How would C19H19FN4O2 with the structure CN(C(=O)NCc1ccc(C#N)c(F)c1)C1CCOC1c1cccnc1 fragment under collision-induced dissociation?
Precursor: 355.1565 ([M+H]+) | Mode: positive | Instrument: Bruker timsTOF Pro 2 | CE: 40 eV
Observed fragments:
m/z интенсивность
148.076 1.000
161.108 0.352
179.119 0.297
149.108 0.246
120.082 0.152
92.050 0.138
134.041 0.101
130.066 0.099
118.066 0.088
131.050 0.079
110.061 0.073
146.084 0.056
94.066 0.048
133.077 0.037
106.066 0.034
121.065 0.032
132.082 0.031
106.029 0.029
159.092 0.027
135.093 0.025
